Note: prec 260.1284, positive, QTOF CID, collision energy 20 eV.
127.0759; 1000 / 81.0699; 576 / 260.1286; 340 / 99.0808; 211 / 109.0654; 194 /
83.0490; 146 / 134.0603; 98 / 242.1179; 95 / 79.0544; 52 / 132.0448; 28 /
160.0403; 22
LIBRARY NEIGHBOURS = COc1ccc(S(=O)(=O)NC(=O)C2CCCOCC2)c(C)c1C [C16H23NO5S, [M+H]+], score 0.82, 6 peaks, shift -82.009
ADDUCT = [M+H]+
CANDIDATE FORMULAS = C15H17NO3 (+1.1 ppm), C10H20F3NOS (-2.5 ppm), C9H18N5O2P (+5.1 ppm), C10H17F4NO2 (+6.1 ppm), C9H19F2NO5 (-7.7 ppm); 13 CHNOPSFCl formulas within 10 ppm
FORMULA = C15H17NO3
FRAGMENTS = 242.1179 C15H16NO2+; 134.0603 C8H8NO+; 127.0759 C7H11O2+; 109.0654 C7H9O+; 99.0808 C6H11O+; 83.0490 C5H7O+; 81.0699 C6H9+; 79.0544 C6H7+
NEUTRAL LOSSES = H2O (water) to 242.1179
SMILES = N(C(=O)C1CCCOCC1)c1ccc2ccoc2c1
